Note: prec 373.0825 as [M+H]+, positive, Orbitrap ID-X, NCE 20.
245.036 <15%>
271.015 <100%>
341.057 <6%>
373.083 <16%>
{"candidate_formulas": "C16H15F3N2O3S (-0.9 ppm), C14H9F5N6O (-1.5 ppm), C16H13ClN6O3 (+3.9 ppm); 79 CHNOPSFCl formulas within 5 ppm", "formula": "C16H15F3N2O3S", "fragments": "341.057 C15H12F3N2O2S+, 271.015 C11H6F3N2OS+", "neutral_losses": "CH4O (methanol) to 341.057", "smiles": "CCC(C(=O)Nc1nc(-c2c(F)cc(F)cc2F)c(C)s1)C(=O)OC"}
